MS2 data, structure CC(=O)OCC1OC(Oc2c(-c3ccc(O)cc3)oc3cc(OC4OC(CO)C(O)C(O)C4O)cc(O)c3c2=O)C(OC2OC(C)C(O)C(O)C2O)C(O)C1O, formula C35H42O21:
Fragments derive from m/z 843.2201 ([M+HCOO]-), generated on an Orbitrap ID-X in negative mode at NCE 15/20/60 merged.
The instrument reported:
mz,intensity,formula
283.0237,100,C15H7O6-
255.0288,70,C14H7O5-
284.0313,26,C15H8O6-
227.0343,17,
285.0392,7,C15H9O6-
635.1605,5,C29H31O16-
151.0036,3,C7H3O4-
183.0446,2,
256.0362,2,C14H8O5-
211.0398,2,
